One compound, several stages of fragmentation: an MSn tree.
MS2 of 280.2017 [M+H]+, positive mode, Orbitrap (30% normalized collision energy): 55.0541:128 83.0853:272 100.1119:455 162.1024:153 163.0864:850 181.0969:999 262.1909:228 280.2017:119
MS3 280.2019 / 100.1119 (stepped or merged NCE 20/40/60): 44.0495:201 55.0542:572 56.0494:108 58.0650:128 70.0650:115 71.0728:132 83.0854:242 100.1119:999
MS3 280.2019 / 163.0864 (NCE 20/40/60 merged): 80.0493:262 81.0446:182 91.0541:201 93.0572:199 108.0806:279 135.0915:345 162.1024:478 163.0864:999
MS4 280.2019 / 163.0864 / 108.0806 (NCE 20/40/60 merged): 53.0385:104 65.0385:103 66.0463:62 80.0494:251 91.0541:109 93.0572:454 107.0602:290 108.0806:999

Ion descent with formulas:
C15H26N3O2+, minus C9H12N2O2 gives C6H14N+
C15H26N3O2+, minus C6H15NO gives C9H11N2O+, minus C2HNO gives C7H10N+
{"formula": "C15H25N3O2", "smiles": "CCC(C)C(CO)NC(=O)c1n[nH]c2c1CCCCC2"}
